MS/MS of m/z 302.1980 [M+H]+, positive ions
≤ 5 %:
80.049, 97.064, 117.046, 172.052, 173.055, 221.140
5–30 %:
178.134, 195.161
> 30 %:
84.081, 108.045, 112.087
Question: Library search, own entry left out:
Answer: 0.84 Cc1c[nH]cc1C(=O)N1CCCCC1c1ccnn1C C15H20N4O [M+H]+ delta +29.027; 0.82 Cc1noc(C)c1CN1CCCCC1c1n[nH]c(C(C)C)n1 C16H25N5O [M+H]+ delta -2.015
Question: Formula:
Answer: C16H23N5O
Question: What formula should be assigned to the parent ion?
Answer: C16H24N5O+
Question: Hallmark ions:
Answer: 84.081 = tetrahydropyridinium (piperidine type)
Question: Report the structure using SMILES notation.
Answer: Cc1[nH]ccc1C(=O)N1CCCCC1c1n[nH]c(C(C)C)n1
Question: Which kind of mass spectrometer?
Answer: Bruker timsTOF Pro 2
Question: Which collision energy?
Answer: 40 eV
Question: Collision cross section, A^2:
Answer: 171.6
